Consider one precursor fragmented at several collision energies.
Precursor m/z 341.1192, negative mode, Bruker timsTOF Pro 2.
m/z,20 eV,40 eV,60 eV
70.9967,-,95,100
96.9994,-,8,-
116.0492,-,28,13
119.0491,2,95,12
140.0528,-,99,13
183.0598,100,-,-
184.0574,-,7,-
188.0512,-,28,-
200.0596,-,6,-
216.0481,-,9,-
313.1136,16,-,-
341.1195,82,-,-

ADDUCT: [M-H]-
FRAGMENTS: 183.0598 C8H11N2OS-
FORMULA: C16H18N6OS
SMILES: CCCc1nc(C)c(C(=O)NCc2ccc(-c3nnn[nH]3)cc2)s1
